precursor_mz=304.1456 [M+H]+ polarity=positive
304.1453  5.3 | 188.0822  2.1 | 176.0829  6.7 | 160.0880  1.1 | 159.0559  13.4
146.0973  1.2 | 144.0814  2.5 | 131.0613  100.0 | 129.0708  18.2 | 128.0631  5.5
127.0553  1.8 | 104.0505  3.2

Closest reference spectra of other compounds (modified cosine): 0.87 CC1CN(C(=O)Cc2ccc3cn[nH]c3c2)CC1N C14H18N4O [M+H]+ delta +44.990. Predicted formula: C19H17N3O. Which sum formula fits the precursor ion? C19H18N3O+. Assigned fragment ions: 159.0559 C9H7N2O+, 131.0613 C8H7N2+, 129.0708 C10H9+. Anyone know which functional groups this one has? amide, benzene ring, pyridine. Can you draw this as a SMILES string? O=C(Cc1c[nH]c2ncccc12)NC1C2Cc3ccccc3C21. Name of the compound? N-{1H,1aH,6H,6aH-cyclopropa[a]inden-1-yl}-2-{1H-pyrrolo[2,3-b]pyridin-3-yl}acetamide. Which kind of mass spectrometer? Bruker timsTOF Pro 2. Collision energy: 40 eV. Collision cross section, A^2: 185.1.
